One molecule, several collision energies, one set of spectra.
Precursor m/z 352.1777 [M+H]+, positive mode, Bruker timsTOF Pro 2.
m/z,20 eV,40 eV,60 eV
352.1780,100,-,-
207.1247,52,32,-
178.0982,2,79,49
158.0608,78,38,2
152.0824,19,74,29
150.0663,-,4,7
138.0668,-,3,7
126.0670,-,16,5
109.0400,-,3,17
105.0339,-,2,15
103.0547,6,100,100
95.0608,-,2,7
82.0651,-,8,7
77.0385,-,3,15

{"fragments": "207.1247 C10H15N4O+, 178.0982 C9H12N3O+, 158.0608 C10H8NO+, 152.0824 C7H10N3O+, 126.0670 C5H8N3O+, 109.0400 C5H5N2O+, 77.0385 C6H5+", "formula": "C19H21N5O2", "smiles": "COc1ccnc(N2CCN(Cc3ncc(-c4ccccc4)o3)CC2)n1"}
